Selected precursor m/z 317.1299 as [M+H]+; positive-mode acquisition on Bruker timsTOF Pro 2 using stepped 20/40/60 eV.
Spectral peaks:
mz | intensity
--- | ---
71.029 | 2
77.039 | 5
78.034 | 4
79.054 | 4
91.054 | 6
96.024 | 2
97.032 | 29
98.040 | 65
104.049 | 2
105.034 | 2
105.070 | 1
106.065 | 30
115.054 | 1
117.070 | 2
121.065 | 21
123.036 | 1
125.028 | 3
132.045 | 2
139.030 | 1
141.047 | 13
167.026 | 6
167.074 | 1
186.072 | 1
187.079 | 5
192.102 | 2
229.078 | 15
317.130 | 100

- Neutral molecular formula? C17H17FN2O3
- Structure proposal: COC(=O)C(C)C(NC(=O)c1ccncc1F)c1ccccc1
